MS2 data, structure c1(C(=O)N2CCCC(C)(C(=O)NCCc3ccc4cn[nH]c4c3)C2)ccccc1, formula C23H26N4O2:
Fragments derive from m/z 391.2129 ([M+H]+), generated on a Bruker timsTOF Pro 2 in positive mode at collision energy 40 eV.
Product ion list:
77.039:9 105.034:100 145.076:29 202.123:25 269.176:4
